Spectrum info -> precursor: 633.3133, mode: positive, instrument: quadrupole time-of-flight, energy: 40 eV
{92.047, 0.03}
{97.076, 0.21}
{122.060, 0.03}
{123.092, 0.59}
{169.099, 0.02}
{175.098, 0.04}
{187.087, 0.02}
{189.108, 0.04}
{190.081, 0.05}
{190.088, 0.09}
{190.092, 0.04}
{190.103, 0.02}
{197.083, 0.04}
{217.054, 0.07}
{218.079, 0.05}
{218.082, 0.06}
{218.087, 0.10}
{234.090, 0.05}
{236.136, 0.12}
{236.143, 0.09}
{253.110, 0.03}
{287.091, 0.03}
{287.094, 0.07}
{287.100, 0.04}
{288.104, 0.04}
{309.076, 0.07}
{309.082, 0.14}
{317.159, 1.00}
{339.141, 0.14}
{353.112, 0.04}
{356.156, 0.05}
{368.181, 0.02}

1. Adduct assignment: [2M+H]+
2. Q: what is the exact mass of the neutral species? 316.1535
3. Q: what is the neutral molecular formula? C16H20N4O3
4. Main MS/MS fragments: 317.159 C16H21N4O3+; 123.092 C7H11N2+; 97.076 C5H9N2+
5. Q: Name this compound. 3-[(1,3-dioxaindan-5-yl)methyl]-1-[1-(1,5-dimethyl-1H-pyrazol-4-yl)ethyl]urea
6. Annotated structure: Cc1c(C(C)NC(=O)NCc2ccc3c(c2)OCO3)cnn1C
